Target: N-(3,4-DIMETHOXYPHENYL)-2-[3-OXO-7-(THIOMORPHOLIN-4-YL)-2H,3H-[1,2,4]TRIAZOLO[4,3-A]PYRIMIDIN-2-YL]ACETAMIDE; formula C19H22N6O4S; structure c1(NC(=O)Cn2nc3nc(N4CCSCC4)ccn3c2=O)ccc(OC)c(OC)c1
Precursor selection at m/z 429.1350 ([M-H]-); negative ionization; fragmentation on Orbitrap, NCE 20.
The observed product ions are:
large (over 30%) | 135.0665
medium (5 to 30%) | 429.1329 [C19H21N6O4S-] 41.9980 [CNO-] 195.0695 369.1298 326.1230 371.1050 250.0744 [C13H8N5O-] 386.1275
